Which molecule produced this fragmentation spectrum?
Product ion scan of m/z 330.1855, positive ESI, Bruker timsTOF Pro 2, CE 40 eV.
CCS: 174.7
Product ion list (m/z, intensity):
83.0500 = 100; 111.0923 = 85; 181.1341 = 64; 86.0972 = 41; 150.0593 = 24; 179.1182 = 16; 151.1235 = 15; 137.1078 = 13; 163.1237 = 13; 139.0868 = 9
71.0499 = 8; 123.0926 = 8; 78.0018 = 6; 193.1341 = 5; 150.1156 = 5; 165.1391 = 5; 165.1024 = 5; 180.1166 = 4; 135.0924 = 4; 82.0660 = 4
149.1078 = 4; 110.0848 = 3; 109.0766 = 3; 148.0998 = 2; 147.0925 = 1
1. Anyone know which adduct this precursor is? [M+H]+
2. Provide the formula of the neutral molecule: C15H27N3O3S
3. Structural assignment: Cc1nn(C)c(C)c1C1OCCC1CNS(=O)(=O)CC(C)C
4. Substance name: 2-methyl-N-{[(2S,3R)-2-(1,3,5-trimethyl-1H-pyrazol-4-yl)oxolan-3-yl]methyl}propane-1-sulfonamide
